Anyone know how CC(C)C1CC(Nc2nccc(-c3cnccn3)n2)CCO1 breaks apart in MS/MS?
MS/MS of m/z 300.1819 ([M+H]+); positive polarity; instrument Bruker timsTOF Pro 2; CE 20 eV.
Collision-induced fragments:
97.102(4)(C7H13+)  109.102(22)(C8H13+)  127.112(8)(C8H15O+)  174.078(47)(C8H8N5+)  200.094(17)(C10H10N5+)  212.094(6)(C11H10N5+)  230.105(14)(C11H12N5O+)  300.183(100)(C16H22N5O+)
CCS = 174.1
